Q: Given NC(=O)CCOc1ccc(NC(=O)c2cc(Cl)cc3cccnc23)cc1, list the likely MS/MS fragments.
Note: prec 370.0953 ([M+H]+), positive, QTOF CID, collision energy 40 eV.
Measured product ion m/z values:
{(162.011 19) = C9H5ClN+ / (190.006 100) = C10H5ClNO+ / (281.048 22) = C16H10ClN2O+ / (352.085 15) = C19H15ClN3O2+}
